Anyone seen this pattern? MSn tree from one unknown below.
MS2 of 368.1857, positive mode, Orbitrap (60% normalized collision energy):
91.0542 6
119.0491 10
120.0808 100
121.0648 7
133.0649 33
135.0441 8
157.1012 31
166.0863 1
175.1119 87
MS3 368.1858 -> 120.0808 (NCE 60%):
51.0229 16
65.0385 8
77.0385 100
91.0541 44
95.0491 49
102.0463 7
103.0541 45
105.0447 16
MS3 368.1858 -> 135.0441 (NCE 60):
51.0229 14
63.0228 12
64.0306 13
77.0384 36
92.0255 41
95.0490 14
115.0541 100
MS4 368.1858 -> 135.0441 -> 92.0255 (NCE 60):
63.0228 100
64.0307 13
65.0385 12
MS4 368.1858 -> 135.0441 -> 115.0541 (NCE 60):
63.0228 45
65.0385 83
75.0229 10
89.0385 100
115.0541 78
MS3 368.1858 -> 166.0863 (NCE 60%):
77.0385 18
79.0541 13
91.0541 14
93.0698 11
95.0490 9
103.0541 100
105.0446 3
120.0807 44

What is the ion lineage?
C22H26NO4+ -(C14H16O4)-> C8H10N+
C22H26NO4+ -(C14H19NO2)-> C8H7O2+ -(C2H3O)-> C6H4O+
C22H26NO4+ -(C13H14O2)-> C9H12NO2+
{"adduct": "[M+H]+", "formula": "C22H25NO4", "smiles": "CC1(C)CCc2cc(CC(=O)NC(Cc3ccccc3)C(=O)O)ccc2O1"}
